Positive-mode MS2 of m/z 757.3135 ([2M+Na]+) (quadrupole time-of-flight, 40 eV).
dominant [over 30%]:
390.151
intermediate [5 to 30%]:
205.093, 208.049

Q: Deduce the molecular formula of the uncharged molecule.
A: C17H20F3N5O
Q: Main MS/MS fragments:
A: 390.151 C17H20F3N5NaO+; 205.093 C7H13F3N2Na+
Q: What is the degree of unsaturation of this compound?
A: 9
Q: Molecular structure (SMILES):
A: N(C(=O)N1CCN(C(C)C(F)(F)F)CC1)c1ccn(-c2ccccc2)n1
